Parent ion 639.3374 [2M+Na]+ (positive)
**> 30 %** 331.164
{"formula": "C16H24N2O4", "instrument": "Bruker timsTOF Pro 2", "collision_energy": "stepped 20/40/60 eV", "ccs": "244.4"}
